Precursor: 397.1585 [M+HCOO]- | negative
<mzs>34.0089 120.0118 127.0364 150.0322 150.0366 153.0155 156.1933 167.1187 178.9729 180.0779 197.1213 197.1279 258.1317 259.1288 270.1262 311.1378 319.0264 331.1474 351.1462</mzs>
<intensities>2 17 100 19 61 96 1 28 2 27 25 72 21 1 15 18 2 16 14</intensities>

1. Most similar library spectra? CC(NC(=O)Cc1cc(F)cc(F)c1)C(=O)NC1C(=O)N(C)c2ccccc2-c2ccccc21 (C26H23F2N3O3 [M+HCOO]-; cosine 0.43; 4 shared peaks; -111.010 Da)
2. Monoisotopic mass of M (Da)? 352.1598
3. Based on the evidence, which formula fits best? C18H22F2N2O3
4. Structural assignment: NC(=O)C1CCOC1C1CCN(C(=O)Cc2cccc(F)c2F)CC1
5. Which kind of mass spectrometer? Bruker timsTOF Pro 2
6. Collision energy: 40 eV
7. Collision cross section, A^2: 190.8
